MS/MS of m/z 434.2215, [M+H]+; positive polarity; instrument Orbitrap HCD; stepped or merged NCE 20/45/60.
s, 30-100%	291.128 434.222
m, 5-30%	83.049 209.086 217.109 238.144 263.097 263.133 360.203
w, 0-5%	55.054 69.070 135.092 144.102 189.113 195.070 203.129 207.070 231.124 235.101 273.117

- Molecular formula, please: C21H31N5O3S
- Which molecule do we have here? 8-{1-[2-(THIOMORPHOLIN-4-YL)PYRIMIDIN-5-YL]PIPERIDINE-4-CARBONYL}-1,4-DIOXA-8-AZASPIRO[4.5]DECANE
- Annotation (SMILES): O=C(C1CCN(c2cnc(N3CCSCC3)nc2)CC1)N1CCC2(CC1)OCCO2
